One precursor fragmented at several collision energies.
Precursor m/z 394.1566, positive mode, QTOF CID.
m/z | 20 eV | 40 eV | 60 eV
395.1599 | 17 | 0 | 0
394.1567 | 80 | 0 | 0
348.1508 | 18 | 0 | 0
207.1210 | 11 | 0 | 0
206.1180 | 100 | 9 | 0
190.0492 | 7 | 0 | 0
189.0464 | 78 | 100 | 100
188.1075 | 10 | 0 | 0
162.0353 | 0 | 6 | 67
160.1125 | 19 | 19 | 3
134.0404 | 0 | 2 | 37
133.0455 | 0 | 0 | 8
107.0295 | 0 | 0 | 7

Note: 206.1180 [C12H16NO2+] is the top peak at low CE, replaced by 189.0464 [C10H6FN2O+] once the energy is high.
1. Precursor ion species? [M+H]+
2. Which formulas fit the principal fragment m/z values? 348.1508 C21H19FN3O+; 206.1180 C12H16NO2+; 189.0464 C10H6FN2O+; 160.1125 C11H14N+
3. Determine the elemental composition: C22H20FN3O3
4. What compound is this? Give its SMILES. O=C(c1c[nH]nc1-c1ccc(F)cc1)N1CCC(C(=O)O)(c2ccccc2)CC1
